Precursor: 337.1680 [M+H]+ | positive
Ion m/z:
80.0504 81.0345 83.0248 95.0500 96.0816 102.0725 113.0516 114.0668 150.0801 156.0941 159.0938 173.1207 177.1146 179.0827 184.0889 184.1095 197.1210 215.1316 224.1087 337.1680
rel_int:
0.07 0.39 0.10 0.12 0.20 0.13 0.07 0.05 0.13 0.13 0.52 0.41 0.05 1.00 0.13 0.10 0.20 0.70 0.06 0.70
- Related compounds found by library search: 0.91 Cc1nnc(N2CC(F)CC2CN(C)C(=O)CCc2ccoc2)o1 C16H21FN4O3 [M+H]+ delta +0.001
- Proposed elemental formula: C16H21FN4O3
- Formula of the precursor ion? C16H22FN4O3+
- Note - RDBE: 8
- Proposed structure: Cc1nnc(N2CC(F)CC2CN(C)C(=O)CCc2ccco2)o1
- MS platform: Bruker timsTOF Pro 2
- Energy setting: 20/40/60 eV combined
- Collision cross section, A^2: 173.7
